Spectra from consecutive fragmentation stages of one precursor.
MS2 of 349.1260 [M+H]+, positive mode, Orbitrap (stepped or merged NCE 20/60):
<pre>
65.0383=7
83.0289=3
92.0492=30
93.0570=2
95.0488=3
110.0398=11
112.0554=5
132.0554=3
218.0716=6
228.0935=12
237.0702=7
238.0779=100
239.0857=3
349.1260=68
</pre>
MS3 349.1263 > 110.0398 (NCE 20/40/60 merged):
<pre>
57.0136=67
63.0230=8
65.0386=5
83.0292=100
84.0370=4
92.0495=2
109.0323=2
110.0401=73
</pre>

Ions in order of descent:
C20H15F2N4+ -(C14H10FN3)-> C6H5FN+
formula	C20H14F2N4
smiles	Fc1ccc(Nc2nc3ccccc3nc2Nc2ccc(F)cc2)cc1
